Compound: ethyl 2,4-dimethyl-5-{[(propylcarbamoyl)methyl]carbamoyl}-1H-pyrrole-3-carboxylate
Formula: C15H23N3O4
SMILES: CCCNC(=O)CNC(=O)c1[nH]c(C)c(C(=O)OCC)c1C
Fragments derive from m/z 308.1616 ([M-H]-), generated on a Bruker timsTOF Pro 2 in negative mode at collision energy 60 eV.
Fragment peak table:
peak_mz: [92.051, 93.059, 94.067, 115.089, 118.054, 119.062, 121.054, 122.060, 131.061, 132.068, 137.047, 138.055, 149.073, 163.051, 165.079, 166.087]
y: [51, 58, 100, 26, 26, 63, 8, 23, 7, 6, 4, 4, 4, 13, 8, 3]
